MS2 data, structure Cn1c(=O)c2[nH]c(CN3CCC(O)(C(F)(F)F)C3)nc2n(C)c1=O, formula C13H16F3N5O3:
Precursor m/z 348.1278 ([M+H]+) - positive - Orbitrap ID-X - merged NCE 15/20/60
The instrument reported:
Product m/z = 54.0338; 81.0446; 91.0353; 107.0239; 108.0555; 136.0504; 138.0524; 148.0742; 149.0821; 156.0630; 165.0771; 168.0631; 193.0720; 348.1271
Abundance = 26; 105; 34; 51; 120; 352; 154; 51; 23; 1000; 20; 39; 839; 80
annotation = C3H4N+; -; C4H5F2+; -; -; -; C5H7F3N+; C7H8N4+; C7H9N4+; C5H9F3NO+; C7H9N4O+; C6H9F3NO+; C8H9N4O2+; C13H17F3N5O3+
